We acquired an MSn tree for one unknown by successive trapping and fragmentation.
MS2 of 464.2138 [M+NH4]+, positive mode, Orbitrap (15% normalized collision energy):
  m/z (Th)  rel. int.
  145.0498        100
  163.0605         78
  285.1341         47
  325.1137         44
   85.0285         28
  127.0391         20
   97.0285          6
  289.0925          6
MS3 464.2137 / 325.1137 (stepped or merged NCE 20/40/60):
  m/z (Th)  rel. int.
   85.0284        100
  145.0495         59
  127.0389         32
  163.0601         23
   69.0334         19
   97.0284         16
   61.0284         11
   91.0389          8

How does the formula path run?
C20H34NO11+, minus C8H13NO gives C12H21O10+
1. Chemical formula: C20H30O11
2. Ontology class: Organic oxygen compounds > Organooxygen compounds > Carbohydrates and carbohydrate conjugates
3. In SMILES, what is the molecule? c1ccccc1CCOC1OC(CO)C(O)C(O)C1OC1OC(CO)C(O)C(O)C1O
4. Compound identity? Phenethyl sophoroside
